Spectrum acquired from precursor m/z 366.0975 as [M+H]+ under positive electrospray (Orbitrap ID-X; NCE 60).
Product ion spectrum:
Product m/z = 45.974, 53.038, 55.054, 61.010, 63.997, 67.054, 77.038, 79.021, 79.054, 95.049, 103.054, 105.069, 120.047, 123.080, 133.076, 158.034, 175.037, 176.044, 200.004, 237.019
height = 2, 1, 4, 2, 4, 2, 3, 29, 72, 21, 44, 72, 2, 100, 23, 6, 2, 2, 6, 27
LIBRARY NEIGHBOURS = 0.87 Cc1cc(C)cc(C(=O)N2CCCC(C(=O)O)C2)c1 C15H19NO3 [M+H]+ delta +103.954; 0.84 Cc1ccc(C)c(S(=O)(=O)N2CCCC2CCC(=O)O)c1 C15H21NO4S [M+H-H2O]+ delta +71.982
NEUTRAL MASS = 365.0909
FORMULA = C15H18F3NO4S
PRECURSOR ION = C15H19F3NO4S+
SMILES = CS(=O)(=O)c1cc(CNC(=O)C2(O)CCCC2)cc(C(F)(F)F)c1
